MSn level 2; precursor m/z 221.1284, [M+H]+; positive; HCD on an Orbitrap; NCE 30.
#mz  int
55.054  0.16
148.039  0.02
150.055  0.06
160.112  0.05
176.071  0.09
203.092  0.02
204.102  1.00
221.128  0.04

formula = C12H16N2O2
name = 4-(4-aminopiperidin-1-yl)benzoic acid
smiles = NC1CCN(c2ccc(C(=O)O)cc2)CC1
